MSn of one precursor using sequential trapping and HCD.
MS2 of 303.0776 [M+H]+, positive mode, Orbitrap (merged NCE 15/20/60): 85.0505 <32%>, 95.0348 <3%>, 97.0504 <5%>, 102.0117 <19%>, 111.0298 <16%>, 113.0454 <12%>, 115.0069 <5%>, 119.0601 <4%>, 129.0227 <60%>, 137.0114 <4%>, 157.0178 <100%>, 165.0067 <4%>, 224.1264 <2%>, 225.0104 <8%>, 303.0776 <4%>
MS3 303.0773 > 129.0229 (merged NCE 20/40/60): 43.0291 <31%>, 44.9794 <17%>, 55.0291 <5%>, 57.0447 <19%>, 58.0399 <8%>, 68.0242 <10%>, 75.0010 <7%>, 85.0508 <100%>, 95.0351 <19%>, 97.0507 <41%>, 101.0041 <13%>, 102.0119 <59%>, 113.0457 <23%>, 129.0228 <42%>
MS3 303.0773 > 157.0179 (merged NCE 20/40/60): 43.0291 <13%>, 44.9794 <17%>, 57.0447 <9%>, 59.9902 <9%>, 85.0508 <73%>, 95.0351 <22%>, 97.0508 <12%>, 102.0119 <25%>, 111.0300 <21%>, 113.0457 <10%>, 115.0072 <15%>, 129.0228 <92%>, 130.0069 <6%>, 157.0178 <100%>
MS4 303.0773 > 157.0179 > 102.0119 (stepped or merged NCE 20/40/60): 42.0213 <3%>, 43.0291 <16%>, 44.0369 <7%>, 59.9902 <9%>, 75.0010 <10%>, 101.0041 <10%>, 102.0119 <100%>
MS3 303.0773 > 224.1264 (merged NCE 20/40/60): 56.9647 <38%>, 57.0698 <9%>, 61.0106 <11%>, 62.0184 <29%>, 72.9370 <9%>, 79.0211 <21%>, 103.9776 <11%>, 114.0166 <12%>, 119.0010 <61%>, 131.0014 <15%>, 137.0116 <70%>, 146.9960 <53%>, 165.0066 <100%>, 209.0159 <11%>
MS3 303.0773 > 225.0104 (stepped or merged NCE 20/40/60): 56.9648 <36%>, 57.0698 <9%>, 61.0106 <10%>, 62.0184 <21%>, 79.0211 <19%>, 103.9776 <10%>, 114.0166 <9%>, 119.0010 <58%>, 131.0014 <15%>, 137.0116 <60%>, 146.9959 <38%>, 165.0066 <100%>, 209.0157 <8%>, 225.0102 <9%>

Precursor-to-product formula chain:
C11H11N8OS+ -(C8H6N4O)-> C3H5N4S+
C11H11N8OS+ -(C7H6N4)-> C4H5N4OS+ -(C2HNO)-> C2H4N3S+
- Proposed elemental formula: C11H10N8OS
- Suggested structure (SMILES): O=C(CSc1nnnn1-c1ccccc1)Nc1ncn[nH]1
